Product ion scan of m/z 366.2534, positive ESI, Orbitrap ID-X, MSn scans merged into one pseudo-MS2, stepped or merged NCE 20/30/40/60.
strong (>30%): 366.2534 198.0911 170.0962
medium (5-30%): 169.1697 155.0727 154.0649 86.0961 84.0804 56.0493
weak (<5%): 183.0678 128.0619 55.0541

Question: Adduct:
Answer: [M+H]+
Question: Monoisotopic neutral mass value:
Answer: 365.2467
Question: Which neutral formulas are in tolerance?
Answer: C15H35N5O3S (+0.2 ppm), C13H29F2N9O (-0.5 ppm), C23H31N3O (-1.6 ppm), C18H31F4N3 (+2.0 ppm), C16H36N3O4P (+4.9 ppm); 9 CHNOPSFCl formulas within 5 ppm
Question: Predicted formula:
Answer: C23H31N3O
Question: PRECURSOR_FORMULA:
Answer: C23H32N3O+
Question: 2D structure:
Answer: Cc1ccc(-n2cccc2CC(=O)N2CCC(N3CCCCC3)CC2)cc1
Question: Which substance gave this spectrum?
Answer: 1-{[1,4'-BIPIPERIDIN]-1'-YL}-2-[1-(4-METHYLPHENYL)-1H-PYRROL-2-YL]ETHAN-1-ONE
